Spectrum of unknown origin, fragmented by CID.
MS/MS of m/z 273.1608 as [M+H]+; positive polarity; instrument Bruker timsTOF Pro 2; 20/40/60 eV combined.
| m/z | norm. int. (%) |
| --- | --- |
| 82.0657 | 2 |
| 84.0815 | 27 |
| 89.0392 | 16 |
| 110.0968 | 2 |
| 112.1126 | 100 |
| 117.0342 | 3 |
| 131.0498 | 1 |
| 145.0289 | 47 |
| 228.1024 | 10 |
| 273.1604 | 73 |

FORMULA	C16H20N2O2
SMILES	CCN1CCCC(NC(=O)c2coc3ccccc23)C1
NAME	N-(1-ethylpiperidin-3-yl)-1-benzofuran-3-carboxamide
